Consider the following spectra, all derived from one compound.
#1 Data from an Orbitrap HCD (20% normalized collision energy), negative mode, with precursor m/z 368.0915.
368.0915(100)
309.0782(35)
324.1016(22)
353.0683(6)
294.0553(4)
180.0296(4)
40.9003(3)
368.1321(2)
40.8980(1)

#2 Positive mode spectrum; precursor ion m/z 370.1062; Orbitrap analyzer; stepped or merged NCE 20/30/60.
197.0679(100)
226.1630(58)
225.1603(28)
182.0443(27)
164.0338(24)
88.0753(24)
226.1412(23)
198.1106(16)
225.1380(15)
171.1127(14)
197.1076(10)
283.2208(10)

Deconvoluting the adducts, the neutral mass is 369.0988 from 368.0915 as [M-H]-; 369.0989 from 370.1062 as [M+H]+.
Q: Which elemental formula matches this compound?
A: C15H19N3O6S
Q: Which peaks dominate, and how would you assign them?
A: from the [M-H]- precursor, 353.0683 C14H15N3O6S-; 324.1016 C14H18N3O4S-; 294.0553 C12H12N3O4S-; 180.0296 C8H6NO4-
Q: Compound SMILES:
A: COc1cc(C(=O)O)cc(NS(=O)(=O)c2cnn(C(C)C)c2)c1OC
